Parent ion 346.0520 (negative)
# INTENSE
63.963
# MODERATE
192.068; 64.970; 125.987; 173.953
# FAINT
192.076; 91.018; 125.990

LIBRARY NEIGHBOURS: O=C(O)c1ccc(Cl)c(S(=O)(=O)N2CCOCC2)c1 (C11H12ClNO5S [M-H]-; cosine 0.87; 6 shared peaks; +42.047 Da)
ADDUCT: [M-H]-
NEUTRAL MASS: 347.0594
CANDIDATE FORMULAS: C14H18ClNO5S (-0.4 ppm), C15H11ClFN5O2 (+2.1 ppm), C14H16Cl2FN3O2 (-3.1 ppm), C12H15ClFN5O2S (-7.6 ppm); 103 CHNOPSFCl formulas within 10 ppm
FORMULA: C14H18ClNO5S
FRAGMENTS: 192.068 C7H14NO3S-, 63.963 O2S-
SMILES: CC1CCN(S(=O)(=O)c2cc(Cl)cc(C(=O)O)c2)CC(C)O1
INSTRUMENT: Bruker timsTOF Pro 2
COLLISION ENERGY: 60 eV
CCS: 176.9
